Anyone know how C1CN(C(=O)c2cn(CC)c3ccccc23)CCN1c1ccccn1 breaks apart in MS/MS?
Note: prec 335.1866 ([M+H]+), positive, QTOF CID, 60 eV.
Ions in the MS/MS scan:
Major [> 30 %]: [116.0500; 144.0449; 172.0762]
Moderate [5–30 %]: [89.0388; 129.0580; 143.0736; 144.0815; 157.0532]
Minor [≤ 5 %]: [115.0549; 117.0705; 127.0551; 128.0513]
Ion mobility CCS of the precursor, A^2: 177.8
